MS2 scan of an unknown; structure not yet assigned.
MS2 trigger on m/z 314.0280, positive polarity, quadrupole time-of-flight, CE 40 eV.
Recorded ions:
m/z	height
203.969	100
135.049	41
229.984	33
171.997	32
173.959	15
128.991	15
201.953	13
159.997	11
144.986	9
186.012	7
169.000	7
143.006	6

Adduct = [M+H]+
Formula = C11H9ClFN5OS
Groups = thioether; benzene ring; aryl fluoride; aryl chloride
Smiles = n1nnn(C)c1C(C)Sc1nc2cc(F)cc(Cl)c2o1
Name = 7-chloro-5-fluoro-2-{[1-(1-methyl-1H-1,2,3,4-tetrazol-5-yl)ethyl]sulfanyl}-1,3-benzoxazole
